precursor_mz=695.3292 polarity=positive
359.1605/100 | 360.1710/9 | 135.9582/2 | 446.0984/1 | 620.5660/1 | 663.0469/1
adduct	[2M+Na]+
formula	C18H20N6O
instrument	Bruker timsTOF Pro 2
collision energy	60 eV
ccs	249.5
